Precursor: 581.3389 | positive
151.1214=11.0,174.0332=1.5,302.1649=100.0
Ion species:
[2M+Na]+
Molecular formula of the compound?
C15H22FN3O
Q: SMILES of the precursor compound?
CN1CCC(N(C)C(=O)NCc2ccccc2F)CC1
MS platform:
Bruker timsTOF Pro 2
Energy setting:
stepped 20/40/60 eV
CCS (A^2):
233.1
